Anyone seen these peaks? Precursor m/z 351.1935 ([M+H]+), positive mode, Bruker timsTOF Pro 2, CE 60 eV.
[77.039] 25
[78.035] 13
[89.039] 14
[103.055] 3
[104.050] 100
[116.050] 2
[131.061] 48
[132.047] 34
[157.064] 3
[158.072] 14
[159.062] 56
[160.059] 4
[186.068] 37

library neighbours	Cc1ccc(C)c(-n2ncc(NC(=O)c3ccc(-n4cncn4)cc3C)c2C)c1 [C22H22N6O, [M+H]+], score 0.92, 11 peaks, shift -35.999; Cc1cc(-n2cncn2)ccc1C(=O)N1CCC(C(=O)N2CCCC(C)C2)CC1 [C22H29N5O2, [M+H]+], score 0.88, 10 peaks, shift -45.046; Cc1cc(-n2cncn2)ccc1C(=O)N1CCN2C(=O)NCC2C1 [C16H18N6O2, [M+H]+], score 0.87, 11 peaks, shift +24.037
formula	C19H22N6O
fragments	186.068 C10H8N3O+; 132.047 C8H6NO+; 131.061 C8H7N2+; 104.050 C7H6N+; 77.039 C6H5+
diagnostic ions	77.039 = phenyl
smiles	Cc1cc(C(=O)N2CCC(Cn3cccn3)CC2)ccc1-n1cncn1
